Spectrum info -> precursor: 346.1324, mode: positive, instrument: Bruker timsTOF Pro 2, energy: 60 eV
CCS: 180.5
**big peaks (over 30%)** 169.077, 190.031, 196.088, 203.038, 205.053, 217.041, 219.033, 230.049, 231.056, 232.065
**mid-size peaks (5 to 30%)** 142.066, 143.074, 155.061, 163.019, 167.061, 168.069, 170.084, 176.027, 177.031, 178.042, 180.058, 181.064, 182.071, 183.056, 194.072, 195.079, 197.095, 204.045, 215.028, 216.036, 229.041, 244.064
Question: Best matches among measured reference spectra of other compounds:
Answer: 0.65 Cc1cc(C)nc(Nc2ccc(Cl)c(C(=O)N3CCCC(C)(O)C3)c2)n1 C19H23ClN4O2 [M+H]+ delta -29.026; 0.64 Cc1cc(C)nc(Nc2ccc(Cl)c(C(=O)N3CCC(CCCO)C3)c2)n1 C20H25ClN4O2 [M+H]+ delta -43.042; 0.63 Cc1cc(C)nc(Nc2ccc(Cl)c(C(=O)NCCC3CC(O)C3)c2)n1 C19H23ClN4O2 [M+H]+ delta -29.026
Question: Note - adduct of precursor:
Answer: [M+H]+
Question: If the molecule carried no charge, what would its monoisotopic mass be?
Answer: 345.1244
Question: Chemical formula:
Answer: C18H20ClN3O2
Question: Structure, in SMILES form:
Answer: Cc1cc(Cl)c2ncc(C#N)c(N(C)CC3(O)CCOCC3)c2c1
